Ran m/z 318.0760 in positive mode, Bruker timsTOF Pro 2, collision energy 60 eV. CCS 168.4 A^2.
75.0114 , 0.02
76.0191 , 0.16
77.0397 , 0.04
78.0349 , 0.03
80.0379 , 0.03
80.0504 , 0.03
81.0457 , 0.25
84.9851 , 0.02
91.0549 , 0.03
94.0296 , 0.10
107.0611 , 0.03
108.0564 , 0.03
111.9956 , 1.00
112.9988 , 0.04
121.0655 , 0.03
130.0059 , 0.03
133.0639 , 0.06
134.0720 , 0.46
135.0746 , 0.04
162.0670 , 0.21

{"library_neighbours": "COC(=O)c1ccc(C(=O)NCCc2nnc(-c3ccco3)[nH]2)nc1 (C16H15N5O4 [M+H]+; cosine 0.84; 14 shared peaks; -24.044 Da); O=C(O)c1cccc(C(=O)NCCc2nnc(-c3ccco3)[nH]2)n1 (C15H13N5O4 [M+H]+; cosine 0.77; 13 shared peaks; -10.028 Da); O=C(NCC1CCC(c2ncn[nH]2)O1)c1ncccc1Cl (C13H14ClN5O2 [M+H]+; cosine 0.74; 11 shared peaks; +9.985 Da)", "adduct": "[M+H]+", "candidate_formulas": "C11H15N3O6S (+1.8 ppm), C14H12ClN5O2 (+2.4 ppm), C8H13F2N3O8 (+5.2 ppm), C9H9F6N5O (-7.6 ppm); 67 CHNOPSFCl formulas within 10 ppm", "formula": "C14H12ClN5O2", "groups": "amide, pyridine, furan, aryl chloride", "smiles": "O=C(NCCc1nnc(-c2ccco2)[nH]1)c1ncccc1Cl"}
